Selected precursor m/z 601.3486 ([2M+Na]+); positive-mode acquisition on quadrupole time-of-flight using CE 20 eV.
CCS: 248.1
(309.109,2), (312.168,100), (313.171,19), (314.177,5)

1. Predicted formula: C16H23N3O2
2. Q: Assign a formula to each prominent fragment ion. 312.168 C16H23N3NaO2+
